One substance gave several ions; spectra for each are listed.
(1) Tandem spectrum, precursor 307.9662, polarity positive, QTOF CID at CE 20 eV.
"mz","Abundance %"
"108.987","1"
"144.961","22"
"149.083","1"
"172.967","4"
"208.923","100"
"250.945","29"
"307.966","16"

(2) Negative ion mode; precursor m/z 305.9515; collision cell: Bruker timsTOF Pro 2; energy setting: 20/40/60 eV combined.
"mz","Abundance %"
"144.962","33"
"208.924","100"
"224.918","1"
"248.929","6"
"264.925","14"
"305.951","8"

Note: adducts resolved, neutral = 306.9589 from 307.9662 as [M+H]+, 306.9588 from 305.9515 as [M-H]-.
Q: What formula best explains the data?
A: C9H7Cl2N3O3S
Q: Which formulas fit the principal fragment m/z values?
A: from the [M+H]+ precursor, 208.923 C6H3Cl2O2S+; 144.961 C6H3Cl2+
Q: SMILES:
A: Cc1nonc1NS(=O)(=O)c1cc(Cl)cc(Cl)c1
